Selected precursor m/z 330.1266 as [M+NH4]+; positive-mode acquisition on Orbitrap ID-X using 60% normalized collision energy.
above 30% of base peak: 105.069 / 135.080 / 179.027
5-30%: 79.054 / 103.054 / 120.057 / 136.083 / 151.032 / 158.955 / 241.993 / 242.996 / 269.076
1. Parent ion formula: C17H20N3O2S+
2. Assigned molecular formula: C17H16N2O2S
3. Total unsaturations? 11
4. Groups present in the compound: urea, benzene ring, furan, thiophene
5. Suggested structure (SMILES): Cc1ccccc1NC(=O)NCc1ccc(-c2cccs2)o1
